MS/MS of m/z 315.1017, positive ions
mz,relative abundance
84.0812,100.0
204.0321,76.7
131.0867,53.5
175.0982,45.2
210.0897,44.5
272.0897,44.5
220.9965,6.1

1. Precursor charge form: [M+H-H2O]+
2. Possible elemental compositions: C13H18ClFN4O3 (-0.5 ppm), C16H17ClN4O2 (+3.0 ppm), C14H13F5N4 (-3.2 ppm), C19H15F3O2 (+7.8 ppm), C10H22Cl2N4O4 (+9.6 ppm); 82 CHNOPSFCl formulas within 10 ppm
3. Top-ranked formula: C16H17ClN4O2
4. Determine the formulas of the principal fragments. 204.0321 C10H7ClN3+, 175.0982 C9H11N4+, 84.0812 C5H10N+
5. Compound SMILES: O=C1CCCC(CNC(=O)c2ccn(-c3ccccc3Cl)n2)N1
6. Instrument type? Bruker timsTOF Pro 2
7. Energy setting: 40 eV
8. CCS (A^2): 172.2
